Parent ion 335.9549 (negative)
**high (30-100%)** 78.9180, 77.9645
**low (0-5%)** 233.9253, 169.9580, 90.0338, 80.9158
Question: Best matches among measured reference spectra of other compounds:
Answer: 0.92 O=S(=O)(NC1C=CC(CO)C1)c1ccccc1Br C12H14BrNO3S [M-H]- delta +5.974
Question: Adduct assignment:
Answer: [M-H]-
Question: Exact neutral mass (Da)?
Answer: 336.9620
Question: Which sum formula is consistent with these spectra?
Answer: C10H12BrNO5S
Question: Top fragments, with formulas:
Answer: 78.9180 Br-; 77.9645 NO2S-
Question: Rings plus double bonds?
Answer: 5
Question: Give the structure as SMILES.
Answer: CC(O)(CNS(=O)(=O)c1ccccc1Br)C(=O)O
Question: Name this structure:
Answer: 3-(2-bromobenzenesulfonamido)-2-hydroxy-2-methylpropanoic acid
Question: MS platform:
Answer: Bruker timsTOF Pro 2
Question: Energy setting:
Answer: 60 eV
Question: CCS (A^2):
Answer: 159.7
